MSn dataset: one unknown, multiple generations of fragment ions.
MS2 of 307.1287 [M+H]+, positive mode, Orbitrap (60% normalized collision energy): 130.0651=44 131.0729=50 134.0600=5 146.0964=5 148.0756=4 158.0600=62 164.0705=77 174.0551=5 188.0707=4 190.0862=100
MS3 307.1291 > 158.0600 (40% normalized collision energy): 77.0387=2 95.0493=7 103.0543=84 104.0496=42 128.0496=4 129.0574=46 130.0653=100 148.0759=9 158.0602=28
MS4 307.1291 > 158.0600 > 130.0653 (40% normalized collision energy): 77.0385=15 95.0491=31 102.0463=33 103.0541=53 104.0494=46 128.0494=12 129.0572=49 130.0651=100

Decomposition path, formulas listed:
C15H19N2O5+ -(C5H11NO4)-> C10H8NO+ -(CO)-> C9H8N+
Anyone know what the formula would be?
C15H18N2O5
Tentative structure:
COC(=O)c1ccc2c(c1)CCC(NC(=O)C(C)O)C(=O)N2
